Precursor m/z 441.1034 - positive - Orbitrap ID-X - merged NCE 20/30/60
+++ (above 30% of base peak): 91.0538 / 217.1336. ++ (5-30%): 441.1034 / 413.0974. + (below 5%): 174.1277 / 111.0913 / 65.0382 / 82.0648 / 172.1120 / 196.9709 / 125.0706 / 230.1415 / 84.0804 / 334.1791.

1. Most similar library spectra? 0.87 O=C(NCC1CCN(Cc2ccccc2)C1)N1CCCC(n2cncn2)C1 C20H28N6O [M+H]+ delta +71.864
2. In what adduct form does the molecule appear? [M+H]+
3. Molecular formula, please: C20H21BrN6O
4. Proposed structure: C(c1ccccc1)N1CCC(NC(=O)c2nnn(-c3ccc(Br)cc3)n2)CC1
